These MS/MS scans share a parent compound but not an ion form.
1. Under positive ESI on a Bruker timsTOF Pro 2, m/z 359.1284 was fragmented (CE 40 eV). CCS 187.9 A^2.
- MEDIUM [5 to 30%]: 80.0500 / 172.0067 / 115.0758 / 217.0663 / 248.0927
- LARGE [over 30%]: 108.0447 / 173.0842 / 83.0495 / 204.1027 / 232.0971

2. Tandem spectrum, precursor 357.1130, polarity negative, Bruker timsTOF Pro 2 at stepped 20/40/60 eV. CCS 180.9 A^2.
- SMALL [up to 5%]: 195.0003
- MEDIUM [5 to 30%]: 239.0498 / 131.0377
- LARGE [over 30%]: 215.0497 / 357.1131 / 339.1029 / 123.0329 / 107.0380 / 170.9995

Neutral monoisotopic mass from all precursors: 358.1211 from 359.1284 as [M+H]+; 358.1203 from 357.1130 as [M-H]-.
Q: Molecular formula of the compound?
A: C15H22N2O6S
Q: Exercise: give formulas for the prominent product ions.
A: from the [M+H]+ precursor, 232.0971 C13H14NO3+, 204.1027 C12H14NO2+, 173.0842 C11H11NO+, 108.0447 C6H6NO+, 83.0495 C5H7O+
Q: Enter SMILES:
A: CN(C)S(=O)(=O)c1ccc(O)c(NC(=O)CC(C)(C)CC(=O)O)c1
